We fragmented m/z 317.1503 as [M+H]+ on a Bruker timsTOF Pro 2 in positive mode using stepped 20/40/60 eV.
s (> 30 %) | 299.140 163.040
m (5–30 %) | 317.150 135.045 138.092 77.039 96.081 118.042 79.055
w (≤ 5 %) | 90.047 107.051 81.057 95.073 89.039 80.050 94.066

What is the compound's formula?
C17H20N2O4
SMILES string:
Cc1cc(C(=O)O)cc(C(=O)NC(C)Cc2c(C)noc2C)c1
